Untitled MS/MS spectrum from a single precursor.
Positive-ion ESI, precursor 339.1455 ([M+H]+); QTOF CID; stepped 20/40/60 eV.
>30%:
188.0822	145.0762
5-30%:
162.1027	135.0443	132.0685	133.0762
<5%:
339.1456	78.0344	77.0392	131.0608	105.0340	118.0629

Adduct [M+H]+ -> M = 339.1455 - 1.0073 = 338.1382 Da
Exam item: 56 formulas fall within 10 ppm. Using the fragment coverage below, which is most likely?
C18H18N4O3 +1.0 ppm, 100%
C15H19FN4O4 -2.4 ppm, 100%
C16H23N2O4P -3.9 ppm, 100%
C12H19N8O2P +4.0 ppm, 100%
Candidate C18H18N4O3 preferred (+1.0 ppm, RDBE 12); candidates such as C15H19FN4O4 achieve the same coverage only with more heteroatom kinds.
Annotated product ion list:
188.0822 C10H10N3O+, loss of C8H9NO2
162.1027 C9H12N3+, loss of C9H7NO3
145.0762 C9H9N2+, loss of C9H10N2O3
135.0443 C8H7O2+, loss of C10H12N4O; methylenedioxybenzyl or methoxybenzoyl
133.0762 C8H9N2+, loss of C10H10N2O3
132.0685 C8H8N2+, loss of C10H11N2O3
Portions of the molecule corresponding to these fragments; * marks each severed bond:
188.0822 *C(=O)NCCc1cn2ccccc2n1
162.1027 *NCCc1cn2ccccc2n1
145.0762 *CCc1cn2ccccc2n1
135.0443 *Cc1ccc2c(c1)OCO2
So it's O=C(NCCc1cn2ccccc2n1)NCc1ccc2c(c1)OCO2, which fits C18H18N4O3.
